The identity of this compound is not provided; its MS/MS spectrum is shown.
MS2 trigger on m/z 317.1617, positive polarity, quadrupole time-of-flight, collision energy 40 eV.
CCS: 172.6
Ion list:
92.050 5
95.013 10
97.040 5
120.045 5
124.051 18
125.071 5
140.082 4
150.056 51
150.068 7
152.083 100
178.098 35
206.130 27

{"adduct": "[M+H]+", "formula": "C16H20N4O3", "groups": "amide; aniline nitrogen; piperidine; furan", "smiles": "CCn1ccnc(N2CCC(NC(=O)c3ccco3)CC2)c1=O"}
